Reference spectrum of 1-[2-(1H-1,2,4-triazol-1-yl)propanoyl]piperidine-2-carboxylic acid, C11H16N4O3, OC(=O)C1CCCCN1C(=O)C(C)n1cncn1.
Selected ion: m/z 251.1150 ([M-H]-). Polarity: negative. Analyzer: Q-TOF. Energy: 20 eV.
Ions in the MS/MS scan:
68.0263 7 <C2H2N3-> | 94.0412 2 <C4H4N3-> | 96.0566 2 <C4H6N3-> | 110.0612 3 <C6H8NO-> | 122.0356 4 <C5H4N3O-> | 128.0715 20 <C6H10NO2-> | 180.1143 16 <C9H14N3O-> | 205.1086 3 <C10H13N4O-> | 207.1257 100 <C10H15N4O-> | 233.1046 3 <C11H13N4O2-> | 251.1158 79 <C11H15N4O3->
Collision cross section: 156.7
